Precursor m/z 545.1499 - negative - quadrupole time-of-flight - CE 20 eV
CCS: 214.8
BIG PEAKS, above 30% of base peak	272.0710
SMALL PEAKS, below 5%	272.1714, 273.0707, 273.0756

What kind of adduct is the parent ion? [2M-H]-
Elemental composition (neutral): C10H15N3O4S
